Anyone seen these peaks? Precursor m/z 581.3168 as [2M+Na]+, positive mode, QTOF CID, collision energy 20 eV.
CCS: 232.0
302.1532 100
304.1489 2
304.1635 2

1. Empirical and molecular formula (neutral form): C16H22FNO2
2. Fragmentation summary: 302.1532 C16H22FNNaO2+
